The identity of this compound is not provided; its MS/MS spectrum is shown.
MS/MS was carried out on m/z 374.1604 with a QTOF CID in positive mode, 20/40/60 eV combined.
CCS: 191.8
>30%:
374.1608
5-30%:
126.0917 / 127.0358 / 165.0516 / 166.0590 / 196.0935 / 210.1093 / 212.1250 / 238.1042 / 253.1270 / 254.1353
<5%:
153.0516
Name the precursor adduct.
[M+H]+
Anyone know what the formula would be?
C18H25F2NO3S
Which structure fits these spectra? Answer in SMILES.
CC(C)CS(=O)(=O)CC(=O)N1CCC(Cc2ccc(F)c(F)c2)CC1
